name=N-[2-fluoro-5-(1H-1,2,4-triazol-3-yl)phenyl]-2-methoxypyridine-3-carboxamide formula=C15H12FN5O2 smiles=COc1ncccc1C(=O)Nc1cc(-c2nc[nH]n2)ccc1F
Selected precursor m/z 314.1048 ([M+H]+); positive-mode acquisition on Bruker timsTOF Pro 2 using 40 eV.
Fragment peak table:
strong (>30%): 136.040 [C7H6NO2+]
medium (5-30%): 78.035 80.050 106.030 108.045 193.089
weak (<5%): 122.024 [C6H4NO2+]
Collision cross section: 175.5
